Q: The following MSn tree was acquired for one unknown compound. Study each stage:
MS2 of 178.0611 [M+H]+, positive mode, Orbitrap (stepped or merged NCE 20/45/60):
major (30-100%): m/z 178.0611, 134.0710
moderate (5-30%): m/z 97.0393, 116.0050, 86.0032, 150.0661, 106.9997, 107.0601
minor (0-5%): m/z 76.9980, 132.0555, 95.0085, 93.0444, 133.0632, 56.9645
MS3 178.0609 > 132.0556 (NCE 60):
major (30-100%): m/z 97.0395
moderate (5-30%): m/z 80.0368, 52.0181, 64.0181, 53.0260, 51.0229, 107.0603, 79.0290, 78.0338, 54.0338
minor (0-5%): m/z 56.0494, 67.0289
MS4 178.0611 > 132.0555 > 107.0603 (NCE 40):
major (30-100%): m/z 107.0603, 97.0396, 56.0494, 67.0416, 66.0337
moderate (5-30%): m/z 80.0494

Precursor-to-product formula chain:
C8H8N3O2+ -(CH2O2)-> C7H6N3+
Formula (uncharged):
C8H7N3O2
Report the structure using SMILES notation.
Cc1nc2ncccn2c1C(=O)O
